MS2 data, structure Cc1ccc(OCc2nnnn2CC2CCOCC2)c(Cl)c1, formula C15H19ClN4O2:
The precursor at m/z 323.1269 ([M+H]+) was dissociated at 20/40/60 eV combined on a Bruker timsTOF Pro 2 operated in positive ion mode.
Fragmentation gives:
Product m/z|I(rel)|label
79.0551|64|C6H7+
81.0709|150|C6H9+
85.0520|36|C2H5N4+
91.0553|35|C7H7+
99.0813|1000|C6H11O+
125.0163|64|C7H6Cl+
155.0269|113|C8H8ClO+
182.0377|39|
225.0545|191|C9H10ClN4O+
323.1280|271|C15H20ClN4O2+
Collision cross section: 176.8
